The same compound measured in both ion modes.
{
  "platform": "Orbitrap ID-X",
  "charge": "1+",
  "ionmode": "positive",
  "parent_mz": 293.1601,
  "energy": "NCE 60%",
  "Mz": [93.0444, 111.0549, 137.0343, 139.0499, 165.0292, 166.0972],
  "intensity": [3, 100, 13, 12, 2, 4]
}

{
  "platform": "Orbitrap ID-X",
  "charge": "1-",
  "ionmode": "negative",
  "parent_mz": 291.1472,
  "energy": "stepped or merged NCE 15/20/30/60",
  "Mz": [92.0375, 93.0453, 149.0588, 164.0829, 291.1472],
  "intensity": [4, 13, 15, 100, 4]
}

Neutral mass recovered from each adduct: 292.1528 from 293.1601 as [M+H]+, 292.1545 from 291.1472 as [M-H]-.
Q: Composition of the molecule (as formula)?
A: C14H20N4O3
Q: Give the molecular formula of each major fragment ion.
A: from the [M+H]+ precursor, 166.0972 C8H12N3O+, 111.0549 C5H7N2O+
Q: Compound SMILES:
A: CN(C)C(=O)c1cc(NC(=O)NC2(C)CCOC2)ccn1
